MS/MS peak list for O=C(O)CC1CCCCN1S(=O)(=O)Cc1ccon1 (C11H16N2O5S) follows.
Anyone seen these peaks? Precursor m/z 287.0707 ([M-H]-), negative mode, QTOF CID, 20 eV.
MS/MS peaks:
M/Z: 142.0868; 179.1189; 201.0700; 203.9968; 207.1141; 243.0810; 287.0712
rel_int: 15; 70; 2; 7; 11; 100; 74
annotation: C7H12NO2-; -; C8H13N2O2S-; -; -; C10H15N2O3S-; C11H15N2O5S-
CCS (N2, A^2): 158.8
